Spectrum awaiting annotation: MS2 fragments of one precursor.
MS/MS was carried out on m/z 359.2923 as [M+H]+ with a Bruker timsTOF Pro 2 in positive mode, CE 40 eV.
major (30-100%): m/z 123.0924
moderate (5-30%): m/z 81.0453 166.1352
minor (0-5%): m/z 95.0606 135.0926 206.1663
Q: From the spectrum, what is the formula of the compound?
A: C20H34N6
Q: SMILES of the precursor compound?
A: CCN1CCCC(CN(C)Cc2nccn2C(C)C)C1c1cnn(C)c1
